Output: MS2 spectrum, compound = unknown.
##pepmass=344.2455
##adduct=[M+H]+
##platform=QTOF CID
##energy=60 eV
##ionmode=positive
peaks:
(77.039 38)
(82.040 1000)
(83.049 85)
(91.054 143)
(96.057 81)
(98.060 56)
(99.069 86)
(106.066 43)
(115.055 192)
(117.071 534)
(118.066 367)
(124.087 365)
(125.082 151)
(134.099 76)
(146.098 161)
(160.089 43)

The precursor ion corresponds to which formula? C19H30N5O+
Assign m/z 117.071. C9H9+
Identify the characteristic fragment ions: 91.054 = benzyl/tropylium
What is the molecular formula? C19H29N5O
Which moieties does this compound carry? tertiary amine; benzene ring; morpholine
Identify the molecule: methyl({[(2S,3S)-4-methyl-3-phenylmorpholin-2-yl]methyl}){[1-(propan-2-yl)-1H-1,2,4-triazol-5-yl]methyl}amine
Resolved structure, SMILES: CC(C)n1ncnc1CN(C)CC1OCCN(C)C1c1ccccc1
